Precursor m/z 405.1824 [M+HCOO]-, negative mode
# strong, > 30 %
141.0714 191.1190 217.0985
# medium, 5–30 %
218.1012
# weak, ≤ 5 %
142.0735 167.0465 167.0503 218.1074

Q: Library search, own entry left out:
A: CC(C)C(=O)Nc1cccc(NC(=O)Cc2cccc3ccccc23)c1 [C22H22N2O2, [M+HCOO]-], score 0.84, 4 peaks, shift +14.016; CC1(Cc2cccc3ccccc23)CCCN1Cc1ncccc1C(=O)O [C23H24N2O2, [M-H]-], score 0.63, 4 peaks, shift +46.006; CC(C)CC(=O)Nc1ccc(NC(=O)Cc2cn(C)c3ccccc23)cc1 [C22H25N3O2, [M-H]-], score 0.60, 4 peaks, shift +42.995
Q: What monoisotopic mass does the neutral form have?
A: 360.1838
Q: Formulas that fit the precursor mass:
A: C23H24N2O2 (+1.2 ppm), C21H29O3P (-3.4 ppm), C12H26F2N4O6 (+6.0 ppm), C16H29N2O5P (+7.7 ppm), C15H25FN4O5 (+9.2 ppm); 57 CHNOPSFCl formulas within 10 ppm
Q: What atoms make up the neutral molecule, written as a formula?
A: C23H24N2O2
Q: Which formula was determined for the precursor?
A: C24H25N2O4-
Q: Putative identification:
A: 2-[2-(naphthalen-1-yl)acetamido]-N-(3-phenylpropyl)acetamide
Q: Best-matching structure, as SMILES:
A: O=C(CNC(=O)Cc1cccc2ccccc12)NCCCc1ccccc1
Q: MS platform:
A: Bruker timsTOF Pro 2
Q: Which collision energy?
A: 40 eV
Q: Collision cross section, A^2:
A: 198.4
